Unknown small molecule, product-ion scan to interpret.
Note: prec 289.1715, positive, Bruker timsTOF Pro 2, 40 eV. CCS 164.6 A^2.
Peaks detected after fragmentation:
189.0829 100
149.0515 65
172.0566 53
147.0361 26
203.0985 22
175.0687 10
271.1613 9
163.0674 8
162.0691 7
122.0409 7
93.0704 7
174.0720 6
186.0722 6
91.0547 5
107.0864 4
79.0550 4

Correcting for [M+H]+, the parent compound comes out at 289.1715 - 1.0073 = 288.1642 Da.
Filtering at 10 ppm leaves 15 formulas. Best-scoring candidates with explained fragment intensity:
C17H21FN2O +1.5 ppm, 95%
C14H22F2N2O2 -2.5 ppm, 12%
C7H19F3N8O +2.9 ppm, 59%
C10H18F2N8 +6.9 ppm, 63%
C12H24N4O2S +7.7 ppm, 90%
Taking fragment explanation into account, C17H21FN2O ranks highest (+1.5 ppm; RDBE 8).
Subformula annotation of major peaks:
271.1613 C17H20FN2+, loss of water (H2O)
203.0985 C12H12FN2+, loss of C5H10O
189.0829 C11H10FN2+, loss of C6H12O
175.0687 C10H8FN2+, loss of C7H14O
172.0566 C11H7FN+, loss of C6H15NO
163.0674 C9H8FN2+, loss of C8H14O
149.0515 C8H6FN2+, loss of C9H16O
147.0361 C8H4FN2+, loss of C9H18O
122.0409 C7H5FN+, loss of C10H17NO
Substructure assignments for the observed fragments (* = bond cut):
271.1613 *C1CCCCC1C1CCCN1c1cccc(F)c1C#N
203.0985 *C(*)C1CCCN1c1cccc(F)c1C#N
189.0829 *C1CCCN1c1cccc(F)c1C#N
175.0687 *CCCN(*)c1cccc(F)c1C#N
All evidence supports C17H21FN2O with the connectivity N1(c2cccc(F)c2C#N)CCCC1C1CCCCC1O.
